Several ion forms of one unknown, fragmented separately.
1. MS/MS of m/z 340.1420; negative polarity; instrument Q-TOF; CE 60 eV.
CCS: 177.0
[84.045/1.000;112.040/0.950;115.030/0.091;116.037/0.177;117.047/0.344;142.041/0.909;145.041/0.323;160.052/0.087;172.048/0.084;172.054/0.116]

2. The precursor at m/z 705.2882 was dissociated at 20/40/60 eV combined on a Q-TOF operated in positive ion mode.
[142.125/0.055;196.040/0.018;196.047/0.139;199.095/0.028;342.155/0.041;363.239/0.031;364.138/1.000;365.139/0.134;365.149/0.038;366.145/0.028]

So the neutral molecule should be 341.1493 from 340.1420 as [M-H]-; 341.1495 from 705.2882 as [2M+Na]+.
Question: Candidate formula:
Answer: C17H19N5O3
Question: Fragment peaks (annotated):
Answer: from the [M-H]- precursor, 145.041 C8H5N2O-, 142.041 C8H4N3-, 117.047 C7H5N2-, 112.040 C5H6NO2-, 84.045 C4H6NO-
Question: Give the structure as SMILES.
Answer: c1[nH]c2cccnc2c1C(=O)N1CC(N2CC(C(=O)NC)CC2=O)C1
